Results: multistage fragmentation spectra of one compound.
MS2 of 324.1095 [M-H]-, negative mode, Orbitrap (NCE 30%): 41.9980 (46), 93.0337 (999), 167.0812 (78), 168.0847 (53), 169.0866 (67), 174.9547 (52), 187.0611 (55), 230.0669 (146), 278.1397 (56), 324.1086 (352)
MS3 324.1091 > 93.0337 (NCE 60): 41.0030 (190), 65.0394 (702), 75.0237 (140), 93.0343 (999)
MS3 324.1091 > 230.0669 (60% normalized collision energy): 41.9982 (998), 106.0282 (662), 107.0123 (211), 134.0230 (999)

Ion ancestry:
C16H14N5O3- -(C10H9N5O2)-> C6H5O-
C16H14N5O3- -(C6H6O)-> C10H8N5O2-
Which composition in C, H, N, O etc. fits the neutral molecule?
C16H15N5O3
SMILES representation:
c1cccc(OC2CN(C(=O)c3[nH]nc4c(=O)n(C)cnc34)C2)c1
